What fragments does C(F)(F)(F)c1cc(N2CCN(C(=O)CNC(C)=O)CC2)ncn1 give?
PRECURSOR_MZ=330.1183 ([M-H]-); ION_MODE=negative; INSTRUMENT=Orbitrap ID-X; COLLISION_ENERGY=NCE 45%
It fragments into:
Intense [over 30%] | 99.0556; 110.0063; 111.0141; 138.0011; 162.0275; 176.0429; 205.0695; 231.0849; 330.1162
Moderate [5 to 30%] | 141.0660; 258.0962
